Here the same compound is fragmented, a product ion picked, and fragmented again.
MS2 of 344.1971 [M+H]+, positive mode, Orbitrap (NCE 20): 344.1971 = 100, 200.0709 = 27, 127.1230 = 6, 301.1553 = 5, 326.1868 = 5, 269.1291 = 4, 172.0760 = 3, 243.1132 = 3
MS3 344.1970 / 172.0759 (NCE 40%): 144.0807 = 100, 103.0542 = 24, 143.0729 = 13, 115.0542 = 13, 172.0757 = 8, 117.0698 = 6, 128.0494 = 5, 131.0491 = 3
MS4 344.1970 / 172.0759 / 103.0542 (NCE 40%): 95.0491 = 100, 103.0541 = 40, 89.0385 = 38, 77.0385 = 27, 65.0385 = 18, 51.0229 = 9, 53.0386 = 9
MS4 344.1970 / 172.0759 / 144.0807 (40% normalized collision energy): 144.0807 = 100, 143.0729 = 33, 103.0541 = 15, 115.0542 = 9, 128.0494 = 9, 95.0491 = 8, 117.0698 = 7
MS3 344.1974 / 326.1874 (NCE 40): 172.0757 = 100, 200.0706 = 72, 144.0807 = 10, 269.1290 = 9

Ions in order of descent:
C19H26N3O3+, minus C8H16N2O2 gives C11H10NO+, minus CO gives C10H10N+
C19H26N3O3+, minus H2O gives C19H24N3O2+
Question: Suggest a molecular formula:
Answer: C19H25N3O3
Question: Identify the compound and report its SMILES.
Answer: c1cccc2c(C(=O)N3CCN(CC(C)O)CC3)c(C)c(=O)n(C)c12
